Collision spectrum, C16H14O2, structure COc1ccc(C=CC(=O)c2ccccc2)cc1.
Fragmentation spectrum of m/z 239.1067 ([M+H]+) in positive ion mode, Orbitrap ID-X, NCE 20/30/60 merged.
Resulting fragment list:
strong (>30%): 95.0488 105.0333 133.0645 161.0596 239.1066
medium (5-30%): 77.0382 79.0539 103.0539 118.0410 131.0490
weak (<5%): 53.0383 90.0460 105.0695 211.1120 221.0965
